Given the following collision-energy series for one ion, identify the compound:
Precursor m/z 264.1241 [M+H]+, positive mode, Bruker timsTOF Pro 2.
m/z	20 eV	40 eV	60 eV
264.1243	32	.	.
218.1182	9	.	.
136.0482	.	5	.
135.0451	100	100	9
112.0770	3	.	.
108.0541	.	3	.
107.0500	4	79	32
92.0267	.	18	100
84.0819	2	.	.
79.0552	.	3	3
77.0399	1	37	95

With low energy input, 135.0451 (C8H7O2+) is the prominent product ion; with high energy input, 92.0267 (C6H4O+) is.
{"fragments": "135.0451 C8H7O2+, 107.0500 C7H7O+, 92.0267 C6H4O+, 77.0399 C6H5+", "formula": "C14H17NO4", "smiles": "COc1cccc(C(=O)N2CCC(C)(C(=O)O)C2)c1"}
